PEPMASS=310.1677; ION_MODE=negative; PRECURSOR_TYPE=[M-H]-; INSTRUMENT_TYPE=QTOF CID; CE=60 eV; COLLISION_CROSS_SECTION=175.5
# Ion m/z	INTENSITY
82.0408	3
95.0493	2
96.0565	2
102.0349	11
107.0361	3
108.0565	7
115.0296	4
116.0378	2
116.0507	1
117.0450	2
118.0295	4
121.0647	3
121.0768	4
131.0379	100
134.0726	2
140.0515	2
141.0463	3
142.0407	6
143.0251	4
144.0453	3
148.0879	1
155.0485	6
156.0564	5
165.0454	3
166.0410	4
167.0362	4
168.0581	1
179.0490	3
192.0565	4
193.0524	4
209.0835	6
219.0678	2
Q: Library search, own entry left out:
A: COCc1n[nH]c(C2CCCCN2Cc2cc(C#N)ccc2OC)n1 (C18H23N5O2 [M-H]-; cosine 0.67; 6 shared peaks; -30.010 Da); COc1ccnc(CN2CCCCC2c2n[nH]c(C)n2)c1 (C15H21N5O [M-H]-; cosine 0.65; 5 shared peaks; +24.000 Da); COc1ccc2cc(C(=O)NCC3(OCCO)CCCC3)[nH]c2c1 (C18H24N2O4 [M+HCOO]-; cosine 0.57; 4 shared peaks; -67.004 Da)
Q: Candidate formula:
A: C17H21N5O
Q: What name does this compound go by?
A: 4-methoxy-3-{[2-(5-methyl-1H-1,2,4-triazol-3-yl)piperidin-1-yl]methyl}benzonitrile
Q: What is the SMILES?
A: COc1ccc(C#N)cc1CN1CCCCC1c1n[nH]c(C)n1
